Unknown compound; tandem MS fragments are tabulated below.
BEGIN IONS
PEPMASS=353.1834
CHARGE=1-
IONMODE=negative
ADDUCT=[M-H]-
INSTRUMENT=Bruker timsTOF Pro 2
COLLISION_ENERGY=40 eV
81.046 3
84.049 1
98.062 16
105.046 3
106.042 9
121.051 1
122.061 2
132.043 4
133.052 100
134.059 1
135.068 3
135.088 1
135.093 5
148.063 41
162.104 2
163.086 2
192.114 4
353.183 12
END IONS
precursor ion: C17H21N8O-
fragments: 148.063 C6H6N5-, 135.093 C8H11N2-, 133.052 C6H5N4-, 106.042 C5H4N3-, 98.062 C5H8NO-
formula: C17H22N8O
rdbe: 11
smiles: Cc1nnc2ccc(NCC3CCC(=O)N(C)C3c3cnn(C)c3)nn12
